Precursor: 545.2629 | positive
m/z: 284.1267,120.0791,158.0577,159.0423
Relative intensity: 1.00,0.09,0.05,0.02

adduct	[2M+Na]+
formula	C15H19NO3
rdbe	7
groups	carboxylic acid; amide; benzene ring
smiles	Cc1ccccc1C(=O)NC1(C(=O)O)CCCCC1
instrument	Bruker timsTOF Pro 2
collision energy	40 eV
ccs	287.9
